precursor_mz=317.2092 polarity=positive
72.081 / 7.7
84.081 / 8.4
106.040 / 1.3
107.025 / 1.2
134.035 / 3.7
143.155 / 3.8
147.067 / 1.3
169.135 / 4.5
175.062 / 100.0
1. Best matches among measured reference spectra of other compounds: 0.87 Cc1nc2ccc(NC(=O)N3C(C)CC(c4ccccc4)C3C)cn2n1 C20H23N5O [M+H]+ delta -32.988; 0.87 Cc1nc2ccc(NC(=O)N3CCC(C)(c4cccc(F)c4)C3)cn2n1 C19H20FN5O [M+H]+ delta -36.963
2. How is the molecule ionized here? [M+H]+
3. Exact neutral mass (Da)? 316.2012
4. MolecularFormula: C16H24N6O
5. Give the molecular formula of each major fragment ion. 175.062 C8H7N4O+; 169.135 C9H17N2O+; 143.155 C8H19N2+; 84.081 C5H10N+; 72.081 C4H10N+
6. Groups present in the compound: tertiary amine; urea; pyridine; pyrrolidine
7. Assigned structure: CCN(C)CC1CCN(C(=O)Nc2ccc3nc(C)nn3c2)C1
8. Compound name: 3-{[ethyl(methyl)amino]methyl}-N-{2-methyl-[1,2,4]triazolo[1,5-a]pyridin-6-yl}pyrrolidine-1-carboxamide
9. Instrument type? Bruker timsTOF Pro 2
10. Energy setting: 40 eV
11. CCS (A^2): 180.7
